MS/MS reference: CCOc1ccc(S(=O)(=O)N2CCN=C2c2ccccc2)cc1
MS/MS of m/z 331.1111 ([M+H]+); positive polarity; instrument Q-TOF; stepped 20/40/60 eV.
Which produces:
mass/charge|I(rel)
331.1117|1.00
185.0275|0.79
121.0651|0.46
77.0386|0.33
109.0287|0.31
91.0543|0.23
145.0765|0.22
228.0695|0.16
137.0603|0.13
149.0717|0.12
65.0387|0.07
81.0334|0.06
117.0576|0.05
92.0259|0.05
187.0245|0.05
93.0332|0.04
Collision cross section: 173.6
